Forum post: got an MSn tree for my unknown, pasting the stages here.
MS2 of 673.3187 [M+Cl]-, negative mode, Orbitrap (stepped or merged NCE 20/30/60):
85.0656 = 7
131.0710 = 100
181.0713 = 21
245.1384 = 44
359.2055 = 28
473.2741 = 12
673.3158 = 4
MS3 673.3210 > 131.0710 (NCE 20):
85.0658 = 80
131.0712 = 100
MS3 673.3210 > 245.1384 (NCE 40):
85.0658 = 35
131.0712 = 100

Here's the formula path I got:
C30H54ClO14- -(C24H43ClO11)-> C6H11O3-
C30H54ClO14- -(C18H33ClO9)-> C12H21O5-
Formula	C30H54O14
Smiles	CCC(C)C(O)C(=O)OC(C(=O)OC(C(=O)OC(C(=O)OCC(O)C(O)C(O)C(O)CO)C(C)CC)C(C)CC)C(C)CC
